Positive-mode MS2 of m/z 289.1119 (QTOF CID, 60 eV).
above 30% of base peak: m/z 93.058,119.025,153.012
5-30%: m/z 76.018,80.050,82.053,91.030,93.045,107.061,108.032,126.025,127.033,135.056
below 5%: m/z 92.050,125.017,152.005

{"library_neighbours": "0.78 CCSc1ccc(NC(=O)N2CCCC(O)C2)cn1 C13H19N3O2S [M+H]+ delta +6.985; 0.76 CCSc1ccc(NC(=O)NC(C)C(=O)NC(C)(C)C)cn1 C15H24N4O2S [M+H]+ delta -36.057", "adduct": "[M+H]+", "formula": "C14H16N4OS", "fragments": "153.012 C6H5N2OS+, 135.056 C7H7N2O+, 126.025 C5H6N2S+, 119.025 C6H3N2O+, 93.058 C6H7N+, 93.045 C5H5N2+, 91.030 C5H3N2+, 80.050 C5H6N+", "smiles": "C(NC(=O)Nc1ccc(SCC)nc1)c1ccncc1"}
